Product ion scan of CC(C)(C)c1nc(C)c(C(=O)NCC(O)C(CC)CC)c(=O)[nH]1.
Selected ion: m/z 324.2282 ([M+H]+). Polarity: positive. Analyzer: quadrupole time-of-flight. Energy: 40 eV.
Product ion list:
84.0809/136
110.0240/196
114.1281/23
125.1077/191
164.1071/23
192.1134/44
193.0975/1000
